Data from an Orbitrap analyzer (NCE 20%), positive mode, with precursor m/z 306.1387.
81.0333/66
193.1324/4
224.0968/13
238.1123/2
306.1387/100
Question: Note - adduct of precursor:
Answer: [M+H]+
Question: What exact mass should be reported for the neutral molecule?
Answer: 305.1310
Question: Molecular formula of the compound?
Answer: C14H19N5OS
Question: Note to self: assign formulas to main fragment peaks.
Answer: 224.0968 C9H14N5S+; 81.0333 C5H5O+
Question: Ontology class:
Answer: Aminotriazines
Question: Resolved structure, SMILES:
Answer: C1CCN(c2nc(N)nc(CSCc3ccco3)n2)CC1
